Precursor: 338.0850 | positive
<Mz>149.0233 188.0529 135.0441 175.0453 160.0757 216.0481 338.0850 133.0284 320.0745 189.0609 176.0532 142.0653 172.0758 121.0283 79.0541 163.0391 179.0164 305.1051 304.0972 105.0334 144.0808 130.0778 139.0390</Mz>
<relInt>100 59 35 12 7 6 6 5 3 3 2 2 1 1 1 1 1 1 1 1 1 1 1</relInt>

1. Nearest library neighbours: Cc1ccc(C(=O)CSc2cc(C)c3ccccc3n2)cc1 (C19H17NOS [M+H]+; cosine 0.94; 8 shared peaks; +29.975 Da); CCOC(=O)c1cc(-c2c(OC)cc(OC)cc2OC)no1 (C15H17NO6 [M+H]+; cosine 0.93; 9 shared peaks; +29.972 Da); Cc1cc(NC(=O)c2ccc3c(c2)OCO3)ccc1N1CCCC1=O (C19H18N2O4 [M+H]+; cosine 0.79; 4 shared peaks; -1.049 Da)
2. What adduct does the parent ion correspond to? [M+H]+
3. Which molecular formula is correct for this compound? C19H15NO3S
4. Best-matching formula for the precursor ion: C19H16NO3S+
5. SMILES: Cc1cc(SCC(=O)c2ccc3c(c2)OCO3)nc2ccccc12
6. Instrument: Orbitrap ID-X
7. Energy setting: 45% (normalized)
